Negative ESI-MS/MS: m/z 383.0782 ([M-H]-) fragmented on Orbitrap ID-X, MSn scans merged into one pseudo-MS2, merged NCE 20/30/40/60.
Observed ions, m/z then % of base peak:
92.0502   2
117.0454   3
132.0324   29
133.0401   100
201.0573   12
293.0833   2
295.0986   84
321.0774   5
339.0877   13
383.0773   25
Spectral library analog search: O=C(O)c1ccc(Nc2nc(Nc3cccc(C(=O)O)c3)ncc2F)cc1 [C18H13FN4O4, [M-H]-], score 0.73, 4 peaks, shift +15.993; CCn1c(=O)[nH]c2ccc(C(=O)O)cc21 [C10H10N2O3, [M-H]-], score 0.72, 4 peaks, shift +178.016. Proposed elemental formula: C18H13FN4O5. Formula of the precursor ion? C18H12FN4O5-. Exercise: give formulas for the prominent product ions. 339.0877 C17H12FN4O3-, 321.0774 C17H10FN4O2-, 295.0986 C16H12FN4O-. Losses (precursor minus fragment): CO2 (carbon dioxide) to 339.0877. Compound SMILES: O=C(O)c1ccc(Nc2nc(Nc3ccc(O)c(C(=O)O)c3)ncc2F)cc1.
